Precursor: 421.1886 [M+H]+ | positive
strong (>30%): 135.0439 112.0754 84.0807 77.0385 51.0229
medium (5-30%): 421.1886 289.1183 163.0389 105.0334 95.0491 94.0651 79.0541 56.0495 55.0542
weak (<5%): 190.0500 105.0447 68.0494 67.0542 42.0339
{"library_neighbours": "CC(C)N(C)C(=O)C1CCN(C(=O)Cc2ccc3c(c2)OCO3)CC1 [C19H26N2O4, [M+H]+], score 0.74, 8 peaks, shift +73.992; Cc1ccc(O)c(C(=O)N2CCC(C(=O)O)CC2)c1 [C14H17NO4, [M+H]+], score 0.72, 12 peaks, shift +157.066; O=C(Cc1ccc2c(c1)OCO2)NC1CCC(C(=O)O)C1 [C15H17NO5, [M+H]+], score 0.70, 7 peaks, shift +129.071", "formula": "C23H24N4O4", "precursor_ion": "C23H25N4O4+", "fragments": "135.0439 C8H7O2+, 112.0754 C6H10NO+, 84.0807 C5H10N+, 77.0385 C6H5+, 51.0229 C4H3+", "name": "N-[(2H-1,3-BENZODIOXOL-5-YL)METHYL]-1-[3-(2-METHYLPHENYL)-1,2,4-OXADIAZOL-5-YL]PIPERIDINE-4-CARBOXAMIDE", "smiles": "Cc1ccccc1-c1noc(N2CCC(C(=O)NCc3ccc4c(c3)OCO4)CC2)n1", "instrument": "Orbitrap ID-X, MSn scans merged into one pseudo-MS2", "collision_energy": "merged NCE 20/30/40/60"}
